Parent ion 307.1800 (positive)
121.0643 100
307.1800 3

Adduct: [M]+
Formula: C20H23N2O+
Precursor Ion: C20H23N2O+
Smiles: COc1cccc(C[n+]2cn(Cc3ccccc3)c(C)c2C)c1
Name: Lepidiline C
Instrument: Orbitrap ID-X
Collision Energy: NCE 30%
